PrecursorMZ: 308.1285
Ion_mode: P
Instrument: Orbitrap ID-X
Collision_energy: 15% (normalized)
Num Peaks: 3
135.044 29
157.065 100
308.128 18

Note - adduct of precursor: [M+H]+
Formula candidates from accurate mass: C19H17NO3 (+1.2 ppm), C17H19F2NS (+1.9 ppm), C9H15F2N7O3 (+2.5 ppm), C7H20F2N5O4P (-2.8 ppm), C11H21N3O5S (+3.4 ppm); 19 CHNOPSFCl formulas within 5 ppm
Formula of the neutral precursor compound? C19H17NO3
Which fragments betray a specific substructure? 135.044 = methylenedioxybenzyl or methoxybenzoyl
What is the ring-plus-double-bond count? 12
Name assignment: N-(4-(furan-3-yl)benzyl)-4-methoxybenzamide
Structure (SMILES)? COc1ccc(C(=O)NCc2ccc(-c3ccoc3)cc2)cc1
